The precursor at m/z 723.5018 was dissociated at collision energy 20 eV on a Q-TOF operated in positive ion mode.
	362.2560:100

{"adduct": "[2M+H]+", "formula": "C19H31N5O2", "fragments": "362.2560 C19H32N5O2+"}
